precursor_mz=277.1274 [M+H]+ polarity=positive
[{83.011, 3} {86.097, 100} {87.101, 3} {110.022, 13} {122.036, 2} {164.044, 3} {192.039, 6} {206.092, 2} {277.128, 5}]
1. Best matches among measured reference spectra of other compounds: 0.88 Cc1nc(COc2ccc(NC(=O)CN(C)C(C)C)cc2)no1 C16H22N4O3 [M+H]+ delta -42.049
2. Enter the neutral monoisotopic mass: 276.1198
3. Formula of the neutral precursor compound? C11H15F3N4O
4. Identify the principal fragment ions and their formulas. 192.039 C6H5F3N3O+; 164.044 C5H5F3N3+; 86.097 C5H12N+
5. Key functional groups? urea; pyrazole; trifluoromethyl
6. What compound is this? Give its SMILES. c1c(NC(=O)N(CC)C2CC2)cnn1CC(F)(F)F
7. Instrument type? Bruker timsTOF Pro 2
8. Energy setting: stepped 20/40/60 eV
9. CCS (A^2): 159.7
